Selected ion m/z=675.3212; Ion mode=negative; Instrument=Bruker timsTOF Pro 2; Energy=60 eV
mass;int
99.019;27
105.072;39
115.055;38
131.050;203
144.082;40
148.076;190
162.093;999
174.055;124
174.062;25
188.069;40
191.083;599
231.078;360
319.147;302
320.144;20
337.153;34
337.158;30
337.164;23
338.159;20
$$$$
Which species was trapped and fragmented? [2M-H]-. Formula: C20H22N2O3. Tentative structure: c1cc(O)c2c(c1)C(NC(=O)NCC1(O)Cc3ccccc3C1)CC2.
